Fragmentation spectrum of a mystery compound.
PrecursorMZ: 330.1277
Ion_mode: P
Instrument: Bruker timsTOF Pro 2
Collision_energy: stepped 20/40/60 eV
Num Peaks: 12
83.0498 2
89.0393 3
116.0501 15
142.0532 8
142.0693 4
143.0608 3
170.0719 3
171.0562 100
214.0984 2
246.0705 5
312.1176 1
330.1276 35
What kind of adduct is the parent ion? [M+H]+
Monoisotopic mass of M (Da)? 329.1198
Give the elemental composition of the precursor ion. C17H20N3O2S+
Fragment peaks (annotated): 246.0705 C12H12N3OS+, 171.0562 C10H7N2O+, 170.0719 C10H8N3+, 143.0608 C9H7N2+, 142.0693 C7H12NS+, 142.0532 C9H6N2+, 116.0501 C8H6N+
Fragment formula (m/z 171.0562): C10H7N2O+
m/z 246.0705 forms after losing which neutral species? C5H8O
Molecular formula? C17H19N3O2S
Q: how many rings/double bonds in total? 10
Substructure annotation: amide, thioether, benzene ring, pyrazole
Predicted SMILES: c1cccc(-n2ccc(C(=O)N3CCSC4COCCC43)n2)c1
